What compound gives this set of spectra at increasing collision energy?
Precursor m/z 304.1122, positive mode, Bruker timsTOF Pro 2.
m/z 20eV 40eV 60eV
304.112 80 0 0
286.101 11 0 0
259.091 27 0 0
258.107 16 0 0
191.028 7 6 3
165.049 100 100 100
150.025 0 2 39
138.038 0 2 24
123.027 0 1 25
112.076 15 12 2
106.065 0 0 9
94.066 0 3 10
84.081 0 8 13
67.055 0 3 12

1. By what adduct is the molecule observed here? [M+H]+
2. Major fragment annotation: 286.101 C15H16N3OS+, 259.091 C14H15N2OS+, 258.107 C14H16N3S+, 165.049 C8H9N2S+, 150.025 C7H6N2S+, 112.076 C6H10NO+, 94.066 C6H8N+, 84.081 C5H10N+
3. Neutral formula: C15H17N3O2S
4. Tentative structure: Cc1ccc2nc(NC(=O)C3CCCCC(=O)N3)sc2c1
